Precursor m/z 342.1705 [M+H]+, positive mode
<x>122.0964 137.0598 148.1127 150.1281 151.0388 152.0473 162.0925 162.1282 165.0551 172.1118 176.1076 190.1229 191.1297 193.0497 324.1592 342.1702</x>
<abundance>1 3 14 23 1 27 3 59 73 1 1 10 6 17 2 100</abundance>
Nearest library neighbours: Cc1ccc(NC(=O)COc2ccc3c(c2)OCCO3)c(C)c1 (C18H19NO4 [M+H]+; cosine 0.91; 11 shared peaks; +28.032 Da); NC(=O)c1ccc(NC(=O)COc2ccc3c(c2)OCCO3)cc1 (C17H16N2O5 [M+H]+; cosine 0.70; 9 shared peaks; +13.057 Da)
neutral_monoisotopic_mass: 341.1627
Anyone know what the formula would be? C20H23NO4
Formula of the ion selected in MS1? C20H24NO4+
Propose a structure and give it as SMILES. CCc1cccc(CC)c1NC(=O)COc1ccc2c(c1)OCCO2
Instrument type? Bruker timsTOF Pro 2
Collision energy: 20 eV
CCS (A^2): 182.9
